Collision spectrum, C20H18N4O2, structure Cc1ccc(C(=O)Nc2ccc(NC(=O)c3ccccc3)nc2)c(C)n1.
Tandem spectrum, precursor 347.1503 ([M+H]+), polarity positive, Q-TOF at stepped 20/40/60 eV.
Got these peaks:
77.0388   37
105.0338   48
106.0654   6
171.0919   5
198.1026   10
226.0983   47
329.1397   28
347.1511   100
